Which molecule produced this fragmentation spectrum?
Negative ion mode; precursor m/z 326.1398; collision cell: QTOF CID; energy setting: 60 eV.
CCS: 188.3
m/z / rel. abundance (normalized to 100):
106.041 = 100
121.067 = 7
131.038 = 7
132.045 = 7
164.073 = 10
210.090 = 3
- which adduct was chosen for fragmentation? [M-H]-
- Predicted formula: C19H21NO4
- Best-matching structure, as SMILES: c1(C(=O)NC(CC(=O)O)c2cccc(C)c2)cccc(OC)c1C
